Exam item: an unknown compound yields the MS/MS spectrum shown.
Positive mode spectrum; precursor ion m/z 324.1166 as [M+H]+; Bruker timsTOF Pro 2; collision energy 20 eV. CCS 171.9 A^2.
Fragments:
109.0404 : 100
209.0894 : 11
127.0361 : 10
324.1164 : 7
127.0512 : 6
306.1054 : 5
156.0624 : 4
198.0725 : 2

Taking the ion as [M+H]+, the neutral mass is 324.1166 - 1.0073 = 323.1093 Da.
Accurate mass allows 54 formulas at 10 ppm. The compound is C15H15F2N3O3 (+3.6 ppm, 9 rings plus double bonds).
Product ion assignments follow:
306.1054 C15H14F2N3O2+, loss of water (H2O)
156.0624 C8H8F2N+, loss of C7H8N2O3
127.0361 C7H5F2+, loss of C8H11N3O3
For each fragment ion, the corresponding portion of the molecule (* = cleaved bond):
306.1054 *C(=O)CCN(Cc1ccc(F)c(F)c1)C(=O)c1cnn(C)c1
156.0624 *CN(*)Cc1ccc(F)c(F)c1
127.0361 *Cc1ccc(F)c(F)c1
Identified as c1c(CN(CCC(=O)O)C(=O)c2cnn(C)c2)ccc(F)c1F (molecular formula C15H15F2N3O3).
